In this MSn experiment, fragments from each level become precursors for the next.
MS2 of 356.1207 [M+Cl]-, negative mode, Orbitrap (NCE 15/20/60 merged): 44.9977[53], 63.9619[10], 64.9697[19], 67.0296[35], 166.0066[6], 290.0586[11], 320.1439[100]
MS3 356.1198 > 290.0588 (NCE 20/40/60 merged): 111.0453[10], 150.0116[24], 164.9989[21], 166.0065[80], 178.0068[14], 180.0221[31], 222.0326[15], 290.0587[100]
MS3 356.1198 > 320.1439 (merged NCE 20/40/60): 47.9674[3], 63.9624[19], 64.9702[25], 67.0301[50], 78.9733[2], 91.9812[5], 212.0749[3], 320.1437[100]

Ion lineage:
C16H23ClN3O2S- -(ClH)-> C16H22N3O2S-
Q: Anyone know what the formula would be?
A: C16H23N3O2S
Q: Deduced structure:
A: Cc1cc(C)c(C)c(S(=O)(=O)NCCCn2ccnc2)c1C
